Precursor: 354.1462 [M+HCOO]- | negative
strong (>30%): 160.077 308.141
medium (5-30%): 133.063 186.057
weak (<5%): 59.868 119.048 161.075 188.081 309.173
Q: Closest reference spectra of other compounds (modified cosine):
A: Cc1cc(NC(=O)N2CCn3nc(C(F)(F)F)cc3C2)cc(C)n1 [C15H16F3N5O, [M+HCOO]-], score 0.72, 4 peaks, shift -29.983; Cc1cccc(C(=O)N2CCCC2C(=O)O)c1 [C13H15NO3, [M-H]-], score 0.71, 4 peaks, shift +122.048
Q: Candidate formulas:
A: C18H19N3O2 (+0.9 ppm), C11H19N9S (-1.3 ppm), C11H16FN9O (+5.9 ppm), C11H24FN5S2 (+7.4 ppm); 26 CHNOPSFCl formulas within 10 ppm
Q: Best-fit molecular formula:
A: C18H19N3O2
Q: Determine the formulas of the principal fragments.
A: 308.141 C18H18N3O2-; 186.057 C11H8NO2-; 160.077 C10H10NO-
Q: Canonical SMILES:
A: Cc1ccc(CNC(=O)NCc2oc3ccccc3c2C)cn1
Q: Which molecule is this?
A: 3-[(3-methyl-1-benzofuran-2-yl)methyl]-1-[(6-methylpyridin-3-yl)methyl]urea
Q: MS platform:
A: Bruker timsTOF Pro 2
Q: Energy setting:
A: 20 eV
Q: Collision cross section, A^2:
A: 191.8
